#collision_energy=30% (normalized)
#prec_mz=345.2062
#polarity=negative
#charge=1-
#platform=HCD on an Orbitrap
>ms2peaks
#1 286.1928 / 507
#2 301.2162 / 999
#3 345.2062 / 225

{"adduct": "[M-H]-", "formula": "C21H30O4", "rdbe": "7", "smiles": "COc1c(C(C)C)cc2c(c1O)C1(C(=O)O)CCCC(C)(C)C1CC2", "name": "12-O-Methylcarnosic acid", "main_genus": "Salvia"}
